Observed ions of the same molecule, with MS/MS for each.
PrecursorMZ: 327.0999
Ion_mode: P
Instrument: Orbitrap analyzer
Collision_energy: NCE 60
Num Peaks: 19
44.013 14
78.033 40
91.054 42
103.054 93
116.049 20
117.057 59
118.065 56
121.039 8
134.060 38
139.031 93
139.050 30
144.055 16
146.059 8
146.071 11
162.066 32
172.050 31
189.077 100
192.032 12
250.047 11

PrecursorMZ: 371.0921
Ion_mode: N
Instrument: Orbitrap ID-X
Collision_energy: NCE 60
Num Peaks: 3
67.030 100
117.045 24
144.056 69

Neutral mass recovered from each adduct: 326.0926 from 327.0999 as [M+H]+, 326.0939 from 371.0921 as [M+HCOO]-.
From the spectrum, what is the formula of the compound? C17H15ClN4O
Annotate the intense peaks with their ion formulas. from the [M+HCOO]- precursor, 117.045 C7H5N2-, 67.030 C3H3N2-
Resolved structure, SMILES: CC(NC(=O)c1ccc(-n2cccn2)nc1)c1ccc(Cl)cc1
